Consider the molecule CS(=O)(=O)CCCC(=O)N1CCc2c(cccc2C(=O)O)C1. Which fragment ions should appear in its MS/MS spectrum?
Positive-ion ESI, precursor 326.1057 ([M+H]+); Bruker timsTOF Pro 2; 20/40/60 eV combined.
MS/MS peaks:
MZ,RelativeIntensity,ion
91.054,10,C7H7+
115.055,34,C9H7+
117.071,38,C9H9+
121.033,35,C4H9O2S+
131.050,3,C9H7O+
140.050,3,C10H6N+
142.066,10,C10H8N+
143.049,6,C10H7O+
149.027,29,C5H9O3S+
149.061,3,C9H9O2+
160.076,15,C10H10NO+
161.060,5,C10H9O2+
178.087,100,C10H12NO2+
246.113,54,C14H16NO3+
308.095,57,C15H18NO4S+
326.106,70,C15H20NO5S+
Ion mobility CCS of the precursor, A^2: 174.5
